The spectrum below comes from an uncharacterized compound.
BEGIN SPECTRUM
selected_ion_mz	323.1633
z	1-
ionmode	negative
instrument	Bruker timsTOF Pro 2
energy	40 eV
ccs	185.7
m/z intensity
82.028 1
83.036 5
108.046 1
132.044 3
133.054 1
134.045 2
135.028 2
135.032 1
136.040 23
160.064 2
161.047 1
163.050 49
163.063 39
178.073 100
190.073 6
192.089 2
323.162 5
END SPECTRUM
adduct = [M-H]-
formula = C17H20N6O
smiles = COCc1cc(NCC2CCc3ccccc3N2)n2ncnc2n1
